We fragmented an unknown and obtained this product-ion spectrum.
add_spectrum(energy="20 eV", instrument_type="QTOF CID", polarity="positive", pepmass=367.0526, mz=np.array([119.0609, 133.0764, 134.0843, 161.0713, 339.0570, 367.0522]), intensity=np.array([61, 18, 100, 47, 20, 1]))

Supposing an [M+H]+ ion, M works out to 367.0526 - 1.0073 = 366.0453 Da.
Accurate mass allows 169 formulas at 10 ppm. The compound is C16H15ClN2O4S (+3.3 ppm, 10 rings plus double bonds).
The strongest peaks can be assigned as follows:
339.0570 C15H16ClN2O3S+, loss of carbon monoxide (CO)
161.0713 C9H9N2O+, loss of C7H7ClO3S
134.0843 C8H10N2+, loss of C8H6ClO4S
133.0764 C8H9N2+, loss of C8H7ClO4S
119.0609 C7H7N2+, loss of C9H9ClO4S
Cleaved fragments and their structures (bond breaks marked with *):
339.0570 *Nc1ccccc1N(C(*)C)S(=O)(=O)c1ccc(OC)c(Cl)c1
161.0713 *N1c2ccccc2NC(=O)C1C
These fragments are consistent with 4-(3-chloro-4-methoxybenzenesulfonyl)-3-methyl-1,2,3,4-tetrahydroquinoxalin-2-one, C16H15ClN2O4S (COc1ccc(S(=O)(=O)N2c3ccccc3NC(=O)C2C)cc1Cl).
